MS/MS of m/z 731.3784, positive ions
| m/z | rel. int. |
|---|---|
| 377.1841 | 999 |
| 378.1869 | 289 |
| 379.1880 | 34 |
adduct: [2M+Na]+
formula: C21H26N2O3
fragments: 377.1841 C21H26N2NaO3+
rdbe: 10
instrument: Bruker timsTOF Pro 2
collision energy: 40 eV
ccs: 282.0
